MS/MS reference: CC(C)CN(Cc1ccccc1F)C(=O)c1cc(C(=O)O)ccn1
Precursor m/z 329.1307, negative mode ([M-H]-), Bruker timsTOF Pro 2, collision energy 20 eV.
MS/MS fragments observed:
285.141[100] [C17H18FN2O-] 329.131[61] [C18H18FN2O3-] 186.073[48] 206.099[15] [C12H13FNO-] 176.095[3] [C10H12N2O-]
166.067[2]
CCS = 183.9
